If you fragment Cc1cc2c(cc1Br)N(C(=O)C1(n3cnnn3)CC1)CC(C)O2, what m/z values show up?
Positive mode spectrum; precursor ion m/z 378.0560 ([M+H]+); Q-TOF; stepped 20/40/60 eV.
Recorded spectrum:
idx, ProductMz, RA (%), label
1, 81.045, 100, 
2, 242.018, 37, C10H13BrNO+
3, 201.115, 32, 
4, 350.051, 26, 
5, 309.042, 20, 
6, 134.061, 18, 
7, 271.131, 16, 
8, 307.042, 16, 
9, 211.971, 14, C8H7BrNO+
10, 160.077, 13, C10H10NO+
11, 200.108, 13, C13H14NO+
12, 242.000, 12, 
13, 229.108, 11, 
CCS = 176.1
